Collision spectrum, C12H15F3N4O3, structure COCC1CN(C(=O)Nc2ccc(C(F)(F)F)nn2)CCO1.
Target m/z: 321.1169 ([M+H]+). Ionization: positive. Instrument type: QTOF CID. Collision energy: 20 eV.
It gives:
Abundant, > 30 %	132.102; 190.023
Less abundant, 5–30 %	102.056; 158.082; 321.116
Low abundance, ≤ 5 %	100.076; 114.056; 116.072; 126.055
Collision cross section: 166.5
